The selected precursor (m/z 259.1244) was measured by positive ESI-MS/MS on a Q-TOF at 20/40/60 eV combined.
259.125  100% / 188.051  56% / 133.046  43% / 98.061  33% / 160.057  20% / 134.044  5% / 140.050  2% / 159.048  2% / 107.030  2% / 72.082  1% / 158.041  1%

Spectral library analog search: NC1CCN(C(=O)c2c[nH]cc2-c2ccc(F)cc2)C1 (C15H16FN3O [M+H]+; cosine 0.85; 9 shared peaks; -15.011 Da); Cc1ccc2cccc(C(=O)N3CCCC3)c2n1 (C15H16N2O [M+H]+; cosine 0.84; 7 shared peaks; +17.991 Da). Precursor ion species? [M+H]+. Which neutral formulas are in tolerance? C15H15FN2O (+1.1 ppm), C13H20FO2P (-5.3 ppm), C9H17F3N2O3 (-7.8 ppm); 15 CHNOPSFCl formulas within 10 ppm. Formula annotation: C15H15FN2O. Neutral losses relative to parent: C4H9N (pyrrolidine) to 188.051. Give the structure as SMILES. O=C(c1c[nH]cc1-c1ccc(F)cc1)N1CCCC1.
